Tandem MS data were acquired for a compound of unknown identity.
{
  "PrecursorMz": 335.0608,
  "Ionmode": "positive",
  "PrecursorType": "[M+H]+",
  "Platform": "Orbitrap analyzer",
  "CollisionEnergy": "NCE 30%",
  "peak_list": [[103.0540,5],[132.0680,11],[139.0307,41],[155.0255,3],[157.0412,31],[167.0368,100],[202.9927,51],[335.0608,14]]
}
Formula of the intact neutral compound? C16H15ClN2O2S
Assigned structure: c1(S(=O)(=O)n2c(C)nc3ccccc32)cc(C)c(Cl)cc1C
Proper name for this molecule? 1-(4-chloro-2,5-dimethylbenzenesulfonyl)-2-methyl-1H-1,3-benzodiazole
